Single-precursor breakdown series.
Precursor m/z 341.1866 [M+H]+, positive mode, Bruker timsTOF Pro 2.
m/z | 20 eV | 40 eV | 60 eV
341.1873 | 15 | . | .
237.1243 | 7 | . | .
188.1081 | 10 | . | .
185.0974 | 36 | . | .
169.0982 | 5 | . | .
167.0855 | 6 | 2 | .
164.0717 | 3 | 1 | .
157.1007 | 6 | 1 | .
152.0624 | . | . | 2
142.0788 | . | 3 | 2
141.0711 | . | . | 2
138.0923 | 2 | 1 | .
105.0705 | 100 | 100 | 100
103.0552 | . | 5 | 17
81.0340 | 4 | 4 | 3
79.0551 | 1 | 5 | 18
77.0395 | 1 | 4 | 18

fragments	105.0705 C8H9+; 103.0552 C8H7+; 79.0551 C6H7+; 77.0395 C6H5+
formula	C20H24N2O3
smiles	CCN(Cc1ccoc1)C(=O)C1CCC(=O)N1Cc1ccc(C)cc1
